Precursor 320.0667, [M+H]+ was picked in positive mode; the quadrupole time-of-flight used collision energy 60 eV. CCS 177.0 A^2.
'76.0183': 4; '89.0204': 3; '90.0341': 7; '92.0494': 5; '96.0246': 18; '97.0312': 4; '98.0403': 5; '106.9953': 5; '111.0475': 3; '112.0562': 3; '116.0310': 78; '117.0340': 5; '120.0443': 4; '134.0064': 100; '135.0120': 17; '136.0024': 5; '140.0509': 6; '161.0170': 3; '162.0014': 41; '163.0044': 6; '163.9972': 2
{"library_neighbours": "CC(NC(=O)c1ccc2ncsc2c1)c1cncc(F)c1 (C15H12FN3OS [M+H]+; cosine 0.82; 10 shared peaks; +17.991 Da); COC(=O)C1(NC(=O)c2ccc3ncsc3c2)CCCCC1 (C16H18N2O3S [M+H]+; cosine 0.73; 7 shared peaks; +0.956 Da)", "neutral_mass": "319.0591", "formula": "C15H11F2N3OS", "smiles": "CC(NC(=O)c1ccc2ncsc2c1)c1c(F)cncc1F"}
